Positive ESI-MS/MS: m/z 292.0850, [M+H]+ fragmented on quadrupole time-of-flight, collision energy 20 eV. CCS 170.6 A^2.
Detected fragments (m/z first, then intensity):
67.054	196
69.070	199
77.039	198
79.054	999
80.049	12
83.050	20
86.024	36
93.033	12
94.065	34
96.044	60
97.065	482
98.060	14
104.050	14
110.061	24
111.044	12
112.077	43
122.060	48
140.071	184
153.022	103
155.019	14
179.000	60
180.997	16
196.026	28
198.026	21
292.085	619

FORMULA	C14H14ClN3O2
GROUPS	alcohol; aniline nitrogen; benzene ring; piperidine; pyrrolidine; aryl chloride
SMILES	OCC1C2CN(c3nc(-c4cccc(Cl)c4)no3)CC12
